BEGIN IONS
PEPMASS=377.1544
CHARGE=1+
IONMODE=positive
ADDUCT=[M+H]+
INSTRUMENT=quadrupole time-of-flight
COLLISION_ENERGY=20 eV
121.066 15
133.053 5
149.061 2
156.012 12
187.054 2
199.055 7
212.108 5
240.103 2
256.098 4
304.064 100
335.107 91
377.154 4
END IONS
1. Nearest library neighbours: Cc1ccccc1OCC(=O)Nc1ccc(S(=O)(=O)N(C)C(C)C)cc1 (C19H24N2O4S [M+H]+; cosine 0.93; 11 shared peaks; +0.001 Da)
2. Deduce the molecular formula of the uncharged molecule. C19H24N2O4S
3. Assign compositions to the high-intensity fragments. 335.107 C16H19N2O4S+, 304.064 C15H14NO4S+, 212.108 C14H14NO+, 156.012 C6H6NO2S+, 133.053 C8H7NO+, 121.066 C8H9O+
4. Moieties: amide; sulfonamide; benzene ring
5. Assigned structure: Cc1cccc(OCC(=O)Nc2ccc(S(=O)(=O)N(C)C(C)C)cc2)c1
